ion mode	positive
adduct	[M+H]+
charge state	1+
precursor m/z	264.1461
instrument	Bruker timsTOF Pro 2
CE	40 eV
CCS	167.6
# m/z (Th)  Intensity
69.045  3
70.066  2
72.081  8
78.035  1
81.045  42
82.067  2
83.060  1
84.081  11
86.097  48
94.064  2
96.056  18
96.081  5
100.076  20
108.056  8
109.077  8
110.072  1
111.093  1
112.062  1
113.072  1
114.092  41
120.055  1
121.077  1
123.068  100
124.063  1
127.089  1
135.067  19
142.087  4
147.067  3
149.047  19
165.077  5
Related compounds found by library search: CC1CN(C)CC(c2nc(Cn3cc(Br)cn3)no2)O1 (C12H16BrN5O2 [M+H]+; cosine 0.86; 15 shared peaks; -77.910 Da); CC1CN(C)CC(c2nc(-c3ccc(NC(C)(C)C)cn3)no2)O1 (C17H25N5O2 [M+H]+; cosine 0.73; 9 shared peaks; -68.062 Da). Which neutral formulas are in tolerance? C12H17N5O2 (+2.3 ppm), C7H17F4N5O (+7.2 ppm), C11H21NO6 (+7.4 ppm); 8 CHNOPSFCl formulas within 10 ppm. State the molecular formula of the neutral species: C12H17N5O2. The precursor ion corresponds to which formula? C12H18N5O2+. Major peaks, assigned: 123.068 C5H7N4+; 86.097 C5H12N+; 81.045 C4H5N2+. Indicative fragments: 100.076 = methylene-morpholinium. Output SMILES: CC1CN(C)CC(c2nc(Cn3cccn3)no2)O1.
